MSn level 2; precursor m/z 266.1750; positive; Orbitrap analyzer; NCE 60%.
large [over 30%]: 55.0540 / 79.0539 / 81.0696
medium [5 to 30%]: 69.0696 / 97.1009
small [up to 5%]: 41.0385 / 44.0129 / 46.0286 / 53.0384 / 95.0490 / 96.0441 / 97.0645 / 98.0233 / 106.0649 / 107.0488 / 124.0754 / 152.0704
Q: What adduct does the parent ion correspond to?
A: [M+H]+
Q: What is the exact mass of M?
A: 265.1678
Q: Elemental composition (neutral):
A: C15H23NO3
Q: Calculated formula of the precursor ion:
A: C15H24NO3+
Q: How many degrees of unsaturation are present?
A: 5
Q: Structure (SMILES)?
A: CC1CCC(NC(=O)C2CC=CCC2C(=O)O)CC1
